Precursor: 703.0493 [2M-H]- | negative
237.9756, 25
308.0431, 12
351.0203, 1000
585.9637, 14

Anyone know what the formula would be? C15H13ClN2O4S
Q: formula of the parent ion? C30H25Cl2N4O8S2-
Instrument: Bruker timsTOF Pro 2
Which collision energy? 20 eV
CCS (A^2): 236.6
